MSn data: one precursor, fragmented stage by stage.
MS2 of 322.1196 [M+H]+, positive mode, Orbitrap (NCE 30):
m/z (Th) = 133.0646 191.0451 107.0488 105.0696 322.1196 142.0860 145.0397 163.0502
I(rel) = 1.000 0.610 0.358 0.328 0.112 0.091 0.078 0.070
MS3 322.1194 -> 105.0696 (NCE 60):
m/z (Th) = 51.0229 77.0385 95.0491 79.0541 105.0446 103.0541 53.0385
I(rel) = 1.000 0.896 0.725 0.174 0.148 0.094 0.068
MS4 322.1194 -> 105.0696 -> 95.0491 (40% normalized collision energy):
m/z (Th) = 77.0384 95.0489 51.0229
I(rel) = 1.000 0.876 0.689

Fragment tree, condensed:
C18H16N3O3+ -(C10H7N3O3)-> C8H9+
formula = C18H15N3O3
smiles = O=C(NC1COc2ccccc2C1)c1n[nH]c(=O)c2ccccc12
